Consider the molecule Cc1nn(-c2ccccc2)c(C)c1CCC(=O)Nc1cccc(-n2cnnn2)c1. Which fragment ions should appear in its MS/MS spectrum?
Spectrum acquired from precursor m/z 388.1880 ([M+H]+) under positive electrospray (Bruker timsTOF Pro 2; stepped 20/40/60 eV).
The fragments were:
Large | 185.109 [C12H13N2+] 360.183
Medium | 143.074 144.082
Small | 118.066 [C8H8N+] 128.052 [C9H6N+] 169.078 [C11H9N2+] 170.084 [C11H10N2+] 227.119 [C14H15N2O+] 388.189 [C21H22N7O+]
CCS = 187.2
